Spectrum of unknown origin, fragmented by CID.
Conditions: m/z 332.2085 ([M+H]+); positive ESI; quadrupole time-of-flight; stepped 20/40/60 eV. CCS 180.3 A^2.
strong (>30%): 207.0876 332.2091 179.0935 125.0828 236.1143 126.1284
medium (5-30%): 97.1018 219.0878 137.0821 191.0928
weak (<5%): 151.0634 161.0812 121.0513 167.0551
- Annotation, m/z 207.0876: C9H11N4O2+
- Single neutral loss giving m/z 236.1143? C7H12
- Molecular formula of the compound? C17H25N5O2
- Annotated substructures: amide; lactam
- Inferred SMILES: CC1CCC(N2CC(C(=O)Nc3nncn3C3CC3)CC2=O)CC1
